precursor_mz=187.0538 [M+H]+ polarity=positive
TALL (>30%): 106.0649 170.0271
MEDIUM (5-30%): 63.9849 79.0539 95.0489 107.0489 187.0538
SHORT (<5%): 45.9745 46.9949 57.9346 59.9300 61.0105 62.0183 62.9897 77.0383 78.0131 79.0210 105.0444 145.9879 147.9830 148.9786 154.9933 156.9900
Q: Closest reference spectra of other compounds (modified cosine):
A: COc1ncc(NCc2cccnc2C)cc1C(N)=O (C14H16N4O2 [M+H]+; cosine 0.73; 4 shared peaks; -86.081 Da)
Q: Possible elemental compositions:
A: C7H10N2O2S (+1.2 ppm), C7H7F5 (-1.4 ppm), C6H12ClFO3 (+3.4 ppm); 7 CHNOPSFCl formulas within 5 ppm
Q: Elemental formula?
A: C7H10N2O2S
Q: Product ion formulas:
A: 170.0271 C7H8NO2S+; 106.0649 C7H8N+; 79.0539 C6H7+; 63.9849 H2NOS+
Q: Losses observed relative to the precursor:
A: H3N (ammonia) to 170.0271
Q: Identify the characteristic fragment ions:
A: 77.0383 = phenyl
Q: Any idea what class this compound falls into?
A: Benzene and substituted derivatives / Benzenesulfonamides
Q: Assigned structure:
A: NCc1ccc(S(N)(=O)=O)cc1
Q: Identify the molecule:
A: mafenide
Q: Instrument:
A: Orbitrap ID-X
Q: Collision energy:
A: stepped or merged NCE 15/20/60
